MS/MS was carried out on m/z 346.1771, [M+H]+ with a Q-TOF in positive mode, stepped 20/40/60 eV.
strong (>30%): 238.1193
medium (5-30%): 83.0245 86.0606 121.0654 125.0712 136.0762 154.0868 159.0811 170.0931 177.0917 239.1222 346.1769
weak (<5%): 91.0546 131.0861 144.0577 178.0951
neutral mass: 345.1689
precursor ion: C18H24N3O4+
fragments: 238.1193 C11H16N3O3+, 177.0917 C11H13O2+, 159.0811 C11H11O+, 154.0868 C8H12NO2+, 136.0762 C8H10NO+, 125.0712 C6H9N2O+, 121.0654 C8H9O+, 86.0606 C4H8NO+
formula: C18H23N3O4
rdbe: 9
groups: amide, alcohol, benzene ring, pyrrolidine
smiles: c1(OCCCC(=O)N2CC(O)CC2c2nc(C)no2)ccccc1C
